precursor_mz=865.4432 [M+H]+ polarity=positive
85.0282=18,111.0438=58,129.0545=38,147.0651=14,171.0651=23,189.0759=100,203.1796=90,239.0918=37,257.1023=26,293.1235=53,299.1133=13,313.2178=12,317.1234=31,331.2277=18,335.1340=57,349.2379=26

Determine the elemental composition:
C41H68O19
Top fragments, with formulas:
335.1340 C14H23O9+; 317.1234 C14H21O8+; 293.1235 C12H21O8+; 239.0918 C12H15O5+; 203.1796 C15H23+; 189.0759 C8H13O5+; 129.0545 C6H9O3+; 111.0438 C6H7O2+
Neutral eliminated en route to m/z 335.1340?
C27H46O10
What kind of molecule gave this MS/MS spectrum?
Terpene glycosides
Can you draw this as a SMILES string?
C=CC(C)(O)CCC=C(C)CCC=C(C)COC1OC(C)C(OC2OC(C)C(OC3OC(C)C(OC4OC(C)C(OC(C)=O)C(O)C4O)C(O)C3O)C(O)C2O)C(O)C1O
MS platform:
Orbitrap ID-X
CE:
NCE 15%
